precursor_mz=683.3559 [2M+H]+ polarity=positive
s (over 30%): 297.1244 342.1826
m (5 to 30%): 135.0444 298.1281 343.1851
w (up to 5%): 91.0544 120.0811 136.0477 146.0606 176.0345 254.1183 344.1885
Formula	C19H23N3O3
Groups	tertiary amine, urea, benzene ring
Smiles	CN(C)Cc1ccc(CNC(=O)NCc2ccc3c(c2)OCO3)cc1
Name	3-[(1,3-dioxaindan-5-yl)methyl]-1-({4-[(dimethylamino)methyl]phenyl}methyl)urea
Instrument	Bruker timsTOF Pro 2
Collision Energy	stepped 20/40/60 eV
Ccs	248.3
